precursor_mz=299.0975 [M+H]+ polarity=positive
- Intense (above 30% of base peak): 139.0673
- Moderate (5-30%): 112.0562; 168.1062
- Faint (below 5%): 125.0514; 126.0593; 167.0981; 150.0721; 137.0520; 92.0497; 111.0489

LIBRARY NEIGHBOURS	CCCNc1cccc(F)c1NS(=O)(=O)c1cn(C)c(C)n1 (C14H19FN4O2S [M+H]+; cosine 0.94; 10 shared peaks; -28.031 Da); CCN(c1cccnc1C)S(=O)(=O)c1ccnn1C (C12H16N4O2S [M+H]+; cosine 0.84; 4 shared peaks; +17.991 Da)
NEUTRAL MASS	298.0900
FORMULA	C12H15FN4O2S
PRECURSOR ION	C12H16FN4O2S+
SMILES	CCCNc1cccc(F)c1NS(=O)(=O)c1c[nH]cn1
INSTRUMENT	Bruker timsTOF Pro 2
COLLISION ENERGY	40 eV
CCS	161.0
